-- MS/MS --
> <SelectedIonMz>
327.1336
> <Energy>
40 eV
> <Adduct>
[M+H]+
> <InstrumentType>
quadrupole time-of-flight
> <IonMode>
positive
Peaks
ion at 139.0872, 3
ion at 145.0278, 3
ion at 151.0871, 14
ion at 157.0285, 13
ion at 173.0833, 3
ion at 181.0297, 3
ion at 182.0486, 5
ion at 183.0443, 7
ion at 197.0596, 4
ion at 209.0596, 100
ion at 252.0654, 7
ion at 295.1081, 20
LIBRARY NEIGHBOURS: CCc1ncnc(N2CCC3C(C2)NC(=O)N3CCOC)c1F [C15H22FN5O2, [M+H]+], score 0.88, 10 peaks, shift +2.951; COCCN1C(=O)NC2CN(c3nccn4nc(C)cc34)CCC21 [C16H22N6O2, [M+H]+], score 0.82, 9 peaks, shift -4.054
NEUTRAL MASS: 326.1258
CANDIDATE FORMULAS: C13H19ClN6O2 (+1.6 ppm), C10H20ClFN6O3 (-1.9 ppm), C19H19FN2S (+3.1 ppm), C15H28Cl2OS (+7.8 ppm); 57 CHNOPSFCl formulas within 10 ppm
FORMULA: C13H19ClN6O2
SMILES: C1CN(c2ncnc(N)c2Cl)CC2NC(=O)N(CCOC)C12
NAME: (3aR,7aS)-5-(6-amino-5-chloropyrimidin-4-yl)-1-(2-methoxyethyl)-octahydro-1H-imidazo[4,5-c]pyridin-2-one
